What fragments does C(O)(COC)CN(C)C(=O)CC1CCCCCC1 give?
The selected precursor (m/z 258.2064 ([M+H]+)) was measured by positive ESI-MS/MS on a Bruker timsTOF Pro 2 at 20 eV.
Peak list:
- large (> 30 %): 120.103 [C5H14NO2+]
- medium (5–30 %): 226.181 [C13H24NO2+] 240.197 [C14H26NO2+] 111.117 [C8H15+] 102.093 [C5H12NO+] 258.206 [C14H28NO3+] 88.076 [C4H10NO+] 69.070 [C5H9+]
